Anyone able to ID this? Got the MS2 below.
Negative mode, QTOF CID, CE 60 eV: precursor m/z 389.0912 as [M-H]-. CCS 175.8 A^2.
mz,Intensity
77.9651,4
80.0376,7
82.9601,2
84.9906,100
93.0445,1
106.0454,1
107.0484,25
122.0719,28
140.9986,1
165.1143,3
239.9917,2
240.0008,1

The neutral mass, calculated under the [M-H]- assumption, is 389.0912 + 1.0073 = 390.0985 Da.
Mass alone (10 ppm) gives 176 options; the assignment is C15H17F3N4O3S, error +2.9 ppm, RDBE 8.
Candidate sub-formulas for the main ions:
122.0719 C6H8N3-, loss of C9H8F3NO3S
84.9906 CF3O-, loss of C14H16N4O2S
80.0376 C4H4N2-, loss of C11H12F3N2O3S
77.9651 NO2S-, loss of C15H16F3N3O
Explained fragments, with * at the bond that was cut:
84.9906 *OC(F)(F)F
80.0376 *C(*)c1ncc[nH]1
Structure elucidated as CN1CCN(S(=O)(=O)c2ccccc2OC(F)(F)F)CC1c1ncc[nH]1; its formula is C15H17F3N4O3S.
